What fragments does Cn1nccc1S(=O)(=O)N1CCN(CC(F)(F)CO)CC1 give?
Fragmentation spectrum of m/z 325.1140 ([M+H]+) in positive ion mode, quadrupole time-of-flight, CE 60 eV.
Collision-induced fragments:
strong (>30%): 99.093 118.067 138.074
medium (5-30%): 76.057 88.057 108.063
weak (<5%): 70.067 82.066 84.069 95.031 106.047 110.085 143.098
Ion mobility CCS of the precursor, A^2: 168.1
